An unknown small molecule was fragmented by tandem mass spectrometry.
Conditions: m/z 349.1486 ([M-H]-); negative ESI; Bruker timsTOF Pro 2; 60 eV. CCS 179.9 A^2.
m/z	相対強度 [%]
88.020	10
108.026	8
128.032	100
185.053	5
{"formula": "C17H20F2N4O2", "groups": "amide, benzene ring, pyrazole, aryl fluoride", "smiles": "Cc1nn(C)c(C)c1CCC(=O)NCC(=O)Nc1ccc(F)c(F)c1"}
